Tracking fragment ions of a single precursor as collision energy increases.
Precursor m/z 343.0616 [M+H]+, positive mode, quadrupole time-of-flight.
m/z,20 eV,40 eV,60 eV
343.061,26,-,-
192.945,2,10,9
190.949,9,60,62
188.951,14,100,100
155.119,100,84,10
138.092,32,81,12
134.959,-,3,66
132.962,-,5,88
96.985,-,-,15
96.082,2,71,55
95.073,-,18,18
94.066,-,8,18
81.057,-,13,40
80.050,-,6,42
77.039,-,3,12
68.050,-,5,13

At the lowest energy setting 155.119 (C8H15N2O+) is the base peak; at the highest, 188.951 (C7H3Cl2O2+) is.
Major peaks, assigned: 188.951 C7H3Cl2O2+; 155.119 C8H15N2O+; 138.092 C8H12NO+; 132.962 C5H3Cl2+; 96.985 C5H2Cl+; 96.082 C6H10N+; 95.073 C6H9N+; 94.066 C6H8N+. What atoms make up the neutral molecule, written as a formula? C15H16Cl2N2O3. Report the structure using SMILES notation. Cc1noc(C)c1CC(C)NC(=O)c1c(O)cc(Cl)cc1Cl. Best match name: 2,4-dichloro-N-[1-(3,5-dimethyl-1,2-oxazol-4-yl)propan-2-yl]-6-hydroxybenzamide.
